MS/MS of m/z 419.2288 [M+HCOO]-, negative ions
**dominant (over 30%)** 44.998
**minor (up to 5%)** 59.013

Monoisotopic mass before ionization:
374.2305
Molecular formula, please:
C19H34O7
Fragment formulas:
44.998 CHO2-
Structure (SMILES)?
CC1=C(CCC(C)OC2OC(CO)C(O)C(O)C2O)C(C)(C)CC(O)C1
Any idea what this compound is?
Linarionoside B
Instrument:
Orbitrap ID-X
Energy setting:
NCE 60%
